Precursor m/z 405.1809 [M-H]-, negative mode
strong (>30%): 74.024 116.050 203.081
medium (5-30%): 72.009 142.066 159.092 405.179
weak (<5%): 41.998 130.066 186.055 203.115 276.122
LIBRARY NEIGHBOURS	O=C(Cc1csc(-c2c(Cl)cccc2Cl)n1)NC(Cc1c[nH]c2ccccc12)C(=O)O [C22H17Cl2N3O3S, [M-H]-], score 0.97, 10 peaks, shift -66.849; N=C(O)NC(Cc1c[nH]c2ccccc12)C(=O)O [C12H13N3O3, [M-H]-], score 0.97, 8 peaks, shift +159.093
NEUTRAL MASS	406.1893
FORMULA	C24H26N2O4
CLASS	Organic acids and derivatives / Carboxylic acids and derivatives
SMILES	CC1(C)CCc2cc(CC(=O)NC(Cc3c[nH]c4ccccc34)C(=O)O)ccc2O1
INSTRUMENT	Orbitrap ID-X, MSn scans merged into one pseudo-MS2
COLLISION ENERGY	stepped or merged NCE 20/30/40/60
